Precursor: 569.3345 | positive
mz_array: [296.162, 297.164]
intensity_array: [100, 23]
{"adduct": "[2M+Na]+", "neutral_mass": "273.1729", "formula": "C17H23NO2", "instrument": "Bruker timsTOF Pro 2", "collision_energy": "20 eV", "ccs": "239.8"}
